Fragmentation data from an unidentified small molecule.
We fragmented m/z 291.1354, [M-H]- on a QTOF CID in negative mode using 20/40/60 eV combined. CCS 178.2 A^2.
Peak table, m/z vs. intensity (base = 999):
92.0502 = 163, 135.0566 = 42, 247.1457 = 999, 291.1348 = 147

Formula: C15H20N2O4
Smiles: CCC1(NC(=O)c2ccc(C(=O)O)c(C)n2)CCOCC1
